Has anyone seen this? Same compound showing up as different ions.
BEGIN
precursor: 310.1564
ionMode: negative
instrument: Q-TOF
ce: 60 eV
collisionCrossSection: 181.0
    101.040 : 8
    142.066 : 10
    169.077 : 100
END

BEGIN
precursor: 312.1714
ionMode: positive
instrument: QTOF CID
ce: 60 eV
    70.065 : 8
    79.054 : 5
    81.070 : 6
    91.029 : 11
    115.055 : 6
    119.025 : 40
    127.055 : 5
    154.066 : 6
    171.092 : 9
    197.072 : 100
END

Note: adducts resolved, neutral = 311.1637 from 310.1564 as [M-H]-; 311.1641 from 312.1714 as [M+H]+.
formula	C18H21N3O2
fragments	from the [M+H]+ precursor, 197.072 C12H9N2O+; 171.092 C11H11N2+; 119.025 C6H3N2O+; 91.029 C5H3N2+; 70.065 C4H8N+
smiles	O=C(Nc1ccnc(-c2ccccc2)c1)N1CCCC1CCO
